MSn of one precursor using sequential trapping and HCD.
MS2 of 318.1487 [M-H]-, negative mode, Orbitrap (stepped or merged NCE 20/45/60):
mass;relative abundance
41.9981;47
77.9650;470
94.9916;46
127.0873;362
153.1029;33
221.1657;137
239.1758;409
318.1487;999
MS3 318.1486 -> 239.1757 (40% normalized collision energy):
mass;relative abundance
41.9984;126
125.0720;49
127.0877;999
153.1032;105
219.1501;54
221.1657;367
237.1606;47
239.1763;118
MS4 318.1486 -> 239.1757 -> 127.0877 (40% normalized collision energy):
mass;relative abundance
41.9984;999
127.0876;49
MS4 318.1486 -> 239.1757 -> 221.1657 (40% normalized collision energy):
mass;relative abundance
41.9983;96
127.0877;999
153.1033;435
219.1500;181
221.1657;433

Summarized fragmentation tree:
C13H24N3O4S- -(HNO2S)-> C13H23N2O2- -(C7H12O)-> C6H11N2O-
C13H24N3O4S- -(HNO2S)-> C13H23N2O2- -(H2O)-> C13H21N2O-
{"formula": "C13H25N3O4S", "smiles": "NS(=O)(=O)N1CCC(C(=O)NC2CCC(CO)CC2)CC1"}
